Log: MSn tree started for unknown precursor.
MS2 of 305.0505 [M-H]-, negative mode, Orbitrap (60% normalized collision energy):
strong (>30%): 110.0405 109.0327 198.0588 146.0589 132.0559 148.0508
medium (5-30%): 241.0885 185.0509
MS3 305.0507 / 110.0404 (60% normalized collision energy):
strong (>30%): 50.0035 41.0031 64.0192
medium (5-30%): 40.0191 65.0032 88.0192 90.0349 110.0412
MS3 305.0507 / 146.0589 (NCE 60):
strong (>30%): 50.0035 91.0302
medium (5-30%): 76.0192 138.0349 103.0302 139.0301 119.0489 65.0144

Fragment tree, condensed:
C13H10FN4O2S-, minus C7H5N3O2S gives C6H5FN-
Formula	C13H11FN4O2S
Smiles	Cc1nnc2ccc(S(=O)(=O)Nc3ccc(F)cc3)cn12
